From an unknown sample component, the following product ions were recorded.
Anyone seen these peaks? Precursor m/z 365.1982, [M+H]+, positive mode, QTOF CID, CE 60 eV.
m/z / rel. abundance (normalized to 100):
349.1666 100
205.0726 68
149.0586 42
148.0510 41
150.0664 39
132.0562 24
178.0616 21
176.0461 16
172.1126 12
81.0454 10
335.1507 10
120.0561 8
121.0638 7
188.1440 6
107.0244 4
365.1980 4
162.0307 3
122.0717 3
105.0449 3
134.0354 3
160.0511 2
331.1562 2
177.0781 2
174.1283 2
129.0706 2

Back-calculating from [M+H]+, 365.1982 - 1.0073 yields a neutral mass of 364.1909 Da.
47 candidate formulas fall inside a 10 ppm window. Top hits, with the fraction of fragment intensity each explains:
C18H25FN4O3 -0.4 ppm, 70%
C12H26FN8O2P +2.4 ppm, 59%
C21H24N4O2 +2.7 ppm, 96%
C18H28N4O2S -6.5 ppm, 70%
Assigned: C21H24N4O2; ppm error +2.7; rings + double bonds 12.
Here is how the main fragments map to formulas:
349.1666 C20H21N4O2+, loss of CH4
205.0726 C9H9N4O2+, loss of C12H16
150.0664 C7H8N3O+, loss of C14H17NO
148.0510 C7H6N3O+, loss of C14H19NO
132.0562 C7H6N3+, loss of C14H19NO2
Confirmed: Cn1cnc2[nH]c(=O)cc(C(=O)N3CCc4ccc(C(C)(C)C)cc4C3)c21 (C21H24N4O2).
